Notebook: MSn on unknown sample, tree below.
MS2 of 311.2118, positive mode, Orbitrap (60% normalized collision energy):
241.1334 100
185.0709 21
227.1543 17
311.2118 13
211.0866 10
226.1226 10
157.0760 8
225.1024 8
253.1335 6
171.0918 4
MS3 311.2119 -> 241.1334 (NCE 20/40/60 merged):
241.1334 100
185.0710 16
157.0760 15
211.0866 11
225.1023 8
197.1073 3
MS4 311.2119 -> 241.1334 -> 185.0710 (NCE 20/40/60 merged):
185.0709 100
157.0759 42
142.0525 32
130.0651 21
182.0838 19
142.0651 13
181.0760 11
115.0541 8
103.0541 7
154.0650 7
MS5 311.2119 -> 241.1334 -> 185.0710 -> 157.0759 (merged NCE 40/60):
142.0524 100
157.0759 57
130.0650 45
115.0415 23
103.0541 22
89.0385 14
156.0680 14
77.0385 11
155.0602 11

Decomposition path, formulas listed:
C20H27N2O+ -(C5H10)-> C15H17N2O+ -(C4H8)-> C11H9N2O+ -(CO)-> C10H9N2+
Adduct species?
[M+H]+
Formula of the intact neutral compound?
C20H26N2O
Assigned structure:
CCCCCNc1c2c(nc3ccccc13)CC(C)(C)CC2=O
